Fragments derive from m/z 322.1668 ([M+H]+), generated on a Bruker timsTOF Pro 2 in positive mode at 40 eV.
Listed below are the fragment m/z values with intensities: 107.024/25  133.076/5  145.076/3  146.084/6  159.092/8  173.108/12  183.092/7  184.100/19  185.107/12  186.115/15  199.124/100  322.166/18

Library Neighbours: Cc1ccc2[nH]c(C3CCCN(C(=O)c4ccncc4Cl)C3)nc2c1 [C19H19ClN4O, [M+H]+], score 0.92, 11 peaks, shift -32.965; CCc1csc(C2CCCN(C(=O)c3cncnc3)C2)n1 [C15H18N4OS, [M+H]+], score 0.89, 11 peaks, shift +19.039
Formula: C18H19N5O
Fragments: 199.124 C13H15N2+, 186.115 C12H14N2+, 185.107 C12H13N2+, 184.100 C12H12N2+, 183.092 C12H11N2+, 173.108 C11H13N2+, 159.092 C10H11N2+, 107.024 C5H3N2O+
Rdbe: 12
Smiles: Cc1ccc2[nH]c(C3CCCN(C(=O)c4cncnc4)C3)nc2c1
Name: 5-methyl-2-[1-(pyrimidine-5-carbonyl)piperidin-3-yl]-1H-1,3-benzodiazole
